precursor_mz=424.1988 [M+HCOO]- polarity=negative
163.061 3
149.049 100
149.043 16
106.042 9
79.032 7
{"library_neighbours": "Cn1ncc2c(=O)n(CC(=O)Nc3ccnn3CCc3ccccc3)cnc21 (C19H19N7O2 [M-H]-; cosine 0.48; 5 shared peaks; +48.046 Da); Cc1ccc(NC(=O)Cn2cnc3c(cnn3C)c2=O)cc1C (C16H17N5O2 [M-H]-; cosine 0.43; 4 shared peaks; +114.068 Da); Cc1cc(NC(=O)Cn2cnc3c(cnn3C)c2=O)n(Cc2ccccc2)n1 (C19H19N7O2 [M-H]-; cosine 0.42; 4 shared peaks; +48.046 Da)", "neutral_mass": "379.2008", "formula": "C21H25N5O2", "fragments": "163.061 C7H7N4O-, 149.049 C6H5N4O-", "groups": "amide, benzene ring, pyrazole, pyrimidine", "smiles": "Cn1ncc2c(=O)n(CC(=O)NC3CC(C)(C)CCc4ccccc43)cnc21", "instrument": "Bruker timsTOF Pro 2", "collision_energy": "60 eV", "ccs": "209.1"}
